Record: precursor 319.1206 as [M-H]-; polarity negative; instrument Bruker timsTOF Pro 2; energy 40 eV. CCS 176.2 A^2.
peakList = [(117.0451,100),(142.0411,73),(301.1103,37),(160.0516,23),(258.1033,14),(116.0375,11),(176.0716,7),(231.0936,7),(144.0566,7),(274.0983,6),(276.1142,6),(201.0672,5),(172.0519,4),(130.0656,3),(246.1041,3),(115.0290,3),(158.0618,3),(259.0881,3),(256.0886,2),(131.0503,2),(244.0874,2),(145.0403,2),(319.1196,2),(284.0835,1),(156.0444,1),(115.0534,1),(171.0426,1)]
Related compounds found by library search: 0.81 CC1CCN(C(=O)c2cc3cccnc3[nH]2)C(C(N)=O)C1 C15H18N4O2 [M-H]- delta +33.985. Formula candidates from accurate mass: C18H16N4O2 (+1.7 ppm), C16H21N2O3P (-3.4 ppm), C12H24ClF3N2S (-6.9 ppm), C14H22ClFN2O3 (-7.6 ppm), C11H21FN6S2 (+8.0 ppm); 52 CHNOPSFCl formulas within 10 ppm. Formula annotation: C18H16N4O2. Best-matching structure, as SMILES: NC(=O)C1Cc2ccccc2CN1C(=O)c1ccc2cc[nH]c2n1.
